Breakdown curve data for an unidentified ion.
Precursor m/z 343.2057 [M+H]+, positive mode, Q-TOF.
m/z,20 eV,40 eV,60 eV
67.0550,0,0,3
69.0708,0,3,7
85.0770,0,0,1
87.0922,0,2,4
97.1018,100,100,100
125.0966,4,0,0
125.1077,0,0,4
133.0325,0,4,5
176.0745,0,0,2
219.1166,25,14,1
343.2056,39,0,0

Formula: C17H30N2O3S
Smiles: CCC1(C(=O)N2CCN(C3CCS(=O)(=O)CC3)CC2)CCCC1
